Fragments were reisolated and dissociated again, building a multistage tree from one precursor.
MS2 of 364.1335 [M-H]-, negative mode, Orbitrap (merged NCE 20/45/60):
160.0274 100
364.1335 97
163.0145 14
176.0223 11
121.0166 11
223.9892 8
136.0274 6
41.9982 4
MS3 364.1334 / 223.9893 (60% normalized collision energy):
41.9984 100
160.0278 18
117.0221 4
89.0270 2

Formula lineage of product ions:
C17H22N3O4S-, minus C9H18N gives C8H4N2O4S-
1. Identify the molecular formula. C17H23N3O4S
2. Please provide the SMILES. CC(C1CCCCC1)N(C)S(=O)(=O)c1ccc2[nH]c(=O)[nH]c(=O)c2c1
